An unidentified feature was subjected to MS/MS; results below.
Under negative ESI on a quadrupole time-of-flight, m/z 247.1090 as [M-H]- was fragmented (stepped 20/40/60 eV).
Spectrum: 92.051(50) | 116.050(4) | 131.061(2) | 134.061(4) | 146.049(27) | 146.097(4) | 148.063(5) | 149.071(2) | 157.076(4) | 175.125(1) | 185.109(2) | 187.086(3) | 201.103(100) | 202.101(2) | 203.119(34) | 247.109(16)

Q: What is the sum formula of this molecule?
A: C13H16N2O3
Q: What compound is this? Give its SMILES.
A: Cc1cncc(C(=O)N(CC(=O)O)CC2CC2)c1
Q: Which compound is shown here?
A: 2-[N-(cyclopropylmethyl)-1-(5-methylpyridin-3-yl)formamido]acetic acid
